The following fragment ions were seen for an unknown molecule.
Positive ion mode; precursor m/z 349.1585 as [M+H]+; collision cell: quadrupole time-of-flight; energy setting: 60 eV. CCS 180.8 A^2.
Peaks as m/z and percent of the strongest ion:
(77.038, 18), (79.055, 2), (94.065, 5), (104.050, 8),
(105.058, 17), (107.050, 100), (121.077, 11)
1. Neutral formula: C18H24N2O3S
2. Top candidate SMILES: Cc1ccc(NC(C)CCc2ccc(O)cc2)cc1NS(C)(=O)=O
